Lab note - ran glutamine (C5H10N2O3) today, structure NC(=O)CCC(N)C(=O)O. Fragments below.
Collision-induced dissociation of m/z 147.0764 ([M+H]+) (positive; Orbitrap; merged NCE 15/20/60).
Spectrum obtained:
strong (>30%): 56.049 [C3H6N+] 84.044 [C4H6NO+] 130.049 [C5H8NO3+]
medium (5-30%): 41.038 [C3H5+] 101.071 [C4H9N2O+] 147.076 [C5H11N2O3+]
weak (<5%): 102.055 [C4H8NO2+]
